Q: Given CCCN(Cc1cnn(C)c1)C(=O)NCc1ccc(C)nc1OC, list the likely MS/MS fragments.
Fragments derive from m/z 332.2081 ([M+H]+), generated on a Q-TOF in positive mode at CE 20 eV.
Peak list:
# +++ [over 30%]
136.076 [C8H10NO+], 179.082 [C9H11N2O2+]
# ++ [5 to 30%]
72.081 [C4H10N+], 95.061 [C5H7N2+], 106.065 [C7H8N+], 124.076 [C7H10NO+], 218.129 [C12H16N3O+], 332.209 [C17H26N5O2+]
CCS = 180.3
